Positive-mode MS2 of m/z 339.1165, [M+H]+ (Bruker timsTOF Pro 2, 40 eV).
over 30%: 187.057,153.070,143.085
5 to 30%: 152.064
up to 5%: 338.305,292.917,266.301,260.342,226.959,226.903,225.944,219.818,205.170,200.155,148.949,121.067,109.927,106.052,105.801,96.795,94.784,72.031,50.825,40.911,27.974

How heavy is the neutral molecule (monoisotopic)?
338.1089
Candidate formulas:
C19H18N2O2S (+1.0 ppm), C17H23O3PS (-3.9 ppm), C12H21ClFN4O2P (+5.2 ppm); 80 CHNOPSFCl formulas within 10 ppm
What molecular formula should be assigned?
C19H18N2O2S
Give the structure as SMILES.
Cn1cc(C(=O)NC(Cc2ccccc2)c2cccs2)ccc1=O
What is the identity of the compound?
1-methyl-6-oxo-N-[2-phenyl-1-(thiophen-2-yl)ethyl]-1,6-dihydropyridine-3-carboxamide
